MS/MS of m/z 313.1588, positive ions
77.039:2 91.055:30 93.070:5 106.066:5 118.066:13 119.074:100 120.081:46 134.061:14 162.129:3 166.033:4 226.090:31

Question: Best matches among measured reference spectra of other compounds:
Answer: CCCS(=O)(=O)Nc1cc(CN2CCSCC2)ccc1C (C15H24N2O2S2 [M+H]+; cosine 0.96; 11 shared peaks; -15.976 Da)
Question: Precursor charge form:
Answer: [M+H]+
Question: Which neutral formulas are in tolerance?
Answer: C15H24N2O3S (+2.4 ppm), C14H29ClO3S (-3.4 ppm), C18H20F4 (+4.5 ppm), C16H25O4P (+7.9 ppm); 34 CHNOPSFCl formulas within 10 ppm
Question: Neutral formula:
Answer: C15H24N2O3S
Question: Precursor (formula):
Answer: C15H25N2O3S+
Question: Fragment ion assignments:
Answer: 226.090 C11H16NO2S+, 166.033 C8H8NOS+, 120.081 C8H10N+, 119.074 C8H9N+, 118.066 C8H8N+, 106.066 C7H8N+, 93.070 C7H9+, 91.055 C7H7+
Question: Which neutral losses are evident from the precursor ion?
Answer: C4H9NO (morpholine) to 226.090
Question: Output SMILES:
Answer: CCCS(=O)(=O)Nc1cc(CN2CCOCC2)ccc1C
Question: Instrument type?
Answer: Bruker timsTOF Pro 2
Question: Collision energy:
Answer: 40 eV
Question: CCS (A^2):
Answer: 173.3
